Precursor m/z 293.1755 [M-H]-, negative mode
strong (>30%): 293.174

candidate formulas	C17H26O4 (-1.1 ppm), C10H26N6O2S (-3.5 ppm), C10H23FN6O3 (+4.1 ppm); 8 CHNOPSFCl formulas within 5 ppm
formula	C17H26O4
instrument	Orbitrap ID-X
collision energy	NCE 20
